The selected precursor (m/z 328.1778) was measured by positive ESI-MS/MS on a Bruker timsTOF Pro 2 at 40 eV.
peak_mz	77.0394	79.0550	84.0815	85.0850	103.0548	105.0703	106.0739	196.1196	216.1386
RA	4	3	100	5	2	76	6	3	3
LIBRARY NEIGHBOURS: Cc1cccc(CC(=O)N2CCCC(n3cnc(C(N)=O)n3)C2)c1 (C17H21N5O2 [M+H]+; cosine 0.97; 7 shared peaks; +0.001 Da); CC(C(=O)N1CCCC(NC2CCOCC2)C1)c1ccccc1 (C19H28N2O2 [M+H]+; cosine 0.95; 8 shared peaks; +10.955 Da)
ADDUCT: [M+H]+
CANDIDATE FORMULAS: C15H26N3O3P (-2.0 ppm), C17H21N5O2 (+3.1 ppm), C14H31ClNO3P (-7.6 ppm); 29 CHNOPSFCl formulas within 10 ppm
FORMULA: C17H21N5O2
FRAGMENTS: 196.1196 C8H14N5O+; 105.0703 C8H9+; 84.0815 C5H10N+; 77.0394 C6H5+
DIAGNOSTIC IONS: 84.0815 = tetrahydropyridinium (piperidine type); 77.0394 = phenyl
GROUPS: amide, benzene ring, piperidine
SMILES: Cc1ccccc1CC(=O)N1CCCC(n2cnc(C(N)=O)n2)C1
